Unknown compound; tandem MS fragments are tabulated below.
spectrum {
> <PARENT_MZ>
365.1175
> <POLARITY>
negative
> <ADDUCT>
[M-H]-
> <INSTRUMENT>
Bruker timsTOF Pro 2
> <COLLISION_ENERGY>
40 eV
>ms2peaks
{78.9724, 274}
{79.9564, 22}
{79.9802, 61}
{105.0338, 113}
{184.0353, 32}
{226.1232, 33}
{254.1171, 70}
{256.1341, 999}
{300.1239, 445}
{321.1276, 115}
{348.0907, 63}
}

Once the [M-H]- adduct is accounted for, M = 365.1175 + 1.0073 = 366.1248 Da.
At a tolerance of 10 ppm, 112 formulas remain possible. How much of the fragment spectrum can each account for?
C17H22N2O5S -0.5 ppm, 76%
C19H19N4O2P +0.6 ppm, 63%
C11H20F5N4O2P +1.0 ppm, 63%
C9H24ClFN6O4S -1.2 ppm, 74%
C16H20FN4O3P -2.5 ppm, 60%
The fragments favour C17H22N2O5S (-0.5 ppm; RDBE 8).
Peak-by-peak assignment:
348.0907 C17H18NO5S-, loss of ammonia (H3N)
321.1276 C16H21N2O3S-, loss of carbon dioxide (CO2)
256.1341 C16H18NO2-, loss of CH3NO3S
254.1171 C16H16NO2-, loss of CH5NO3S
226.1232 C15H16NO-, loss of C2H5NO4S
105.0338 C7H5O-, loss of C10H16N2O4S
79.9802 H2NO2S-, loss of C17H19NO3
78.9724 HNO2S-, loss of C17H20NO3
Fragment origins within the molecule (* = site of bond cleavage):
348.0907 *S(=O)(=O)Cc1cccc(C(=O)N2C(C(=O)O)CC3CCCCC32)c1
321.1276 *C1CC2CCCCC2N1C(=O)c1cccc(CS(N)(=O)=O)c1
256.1341 *C(=O)C1CC2CCCCC2N1C(=O)c1cccc(*)c1
254.1171 *C(=O)C1CC2CCCCC2N1C(=O)c1cccc(*)c1
Everything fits NS(=O)(=O)Cc1cccc(C(=O)N2C(C(=O)O)CC3CCCCC32)c1, a C17H22N2O5S molecule.
